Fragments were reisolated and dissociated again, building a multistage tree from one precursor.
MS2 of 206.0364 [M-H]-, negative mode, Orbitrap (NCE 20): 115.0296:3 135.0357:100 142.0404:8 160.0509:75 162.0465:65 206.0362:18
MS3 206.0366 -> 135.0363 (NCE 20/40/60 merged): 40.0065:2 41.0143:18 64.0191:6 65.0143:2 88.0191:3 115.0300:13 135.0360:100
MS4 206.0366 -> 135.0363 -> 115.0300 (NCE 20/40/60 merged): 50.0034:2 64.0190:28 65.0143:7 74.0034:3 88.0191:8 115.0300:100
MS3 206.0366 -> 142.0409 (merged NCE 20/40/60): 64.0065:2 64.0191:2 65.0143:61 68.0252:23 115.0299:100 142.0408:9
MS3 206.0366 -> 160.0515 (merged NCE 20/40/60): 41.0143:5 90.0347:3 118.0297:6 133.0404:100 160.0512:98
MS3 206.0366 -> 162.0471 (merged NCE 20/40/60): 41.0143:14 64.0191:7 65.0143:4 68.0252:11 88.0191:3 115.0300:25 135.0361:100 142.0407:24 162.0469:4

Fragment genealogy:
C9H5FN3O2- -(CHFO2)-> C8H4N3-
C9H5FN3O2- -(CO2)-> C8H5FN3-
formula	C9H6FN3O2
smiles	n1cncn1-c1ccc(C(=O)O)cc1F
